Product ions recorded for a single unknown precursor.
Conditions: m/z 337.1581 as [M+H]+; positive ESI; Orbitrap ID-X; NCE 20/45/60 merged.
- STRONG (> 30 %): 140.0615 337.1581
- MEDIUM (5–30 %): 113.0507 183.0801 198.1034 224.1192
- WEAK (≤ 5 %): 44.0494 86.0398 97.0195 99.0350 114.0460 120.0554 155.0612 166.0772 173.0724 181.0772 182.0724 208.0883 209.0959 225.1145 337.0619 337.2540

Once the [M+H]+ adduct is accounted for, M = 337.1581 - 1.0073 = 336.1508 Da.
24 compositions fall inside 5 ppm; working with C15H18F2N6O (-0.6 ppm; RDBE 9).
The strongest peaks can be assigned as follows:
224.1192 C11H15FN3O+, loss of C4H4FN3
198.1034 C9H13FN3O+, loss of C6H6FN3
140.0615 C6H7FN3+, loss of C9H12FN3O
113.0507 C5H6FN2+, loss of C10H13FN4O
In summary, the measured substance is CC(C)c1nc(N2CCN(c3ncncc3F)CC2)[nH]c(=O)c1F, of composition C15H18F2N6O.
